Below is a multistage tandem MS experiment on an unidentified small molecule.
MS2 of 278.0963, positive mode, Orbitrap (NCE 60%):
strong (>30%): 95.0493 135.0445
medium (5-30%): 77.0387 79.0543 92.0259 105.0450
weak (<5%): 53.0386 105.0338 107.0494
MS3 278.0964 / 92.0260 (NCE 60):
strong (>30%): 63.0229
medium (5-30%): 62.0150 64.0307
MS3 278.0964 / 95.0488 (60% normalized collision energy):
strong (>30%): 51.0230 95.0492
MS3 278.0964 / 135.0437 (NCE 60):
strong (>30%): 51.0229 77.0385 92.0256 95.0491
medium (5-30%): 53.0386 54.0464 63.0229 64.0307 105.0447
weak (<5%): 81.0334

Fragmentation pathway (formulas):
C13H16N3O2S+, minus C7H12N3OS gives C6H4O+
C13H16N3O2S+, minus C7H9N3OS gives C6H7O+
C13H16N3O2S+, minus C5H9N3S gives C8H7O2+
Which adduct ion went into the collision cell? [M+H]+
Suggest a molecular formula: C13H15N3O2S
Can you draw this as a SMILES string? CCCc1nnc(NC(=O)c2ccccc2OC)s1
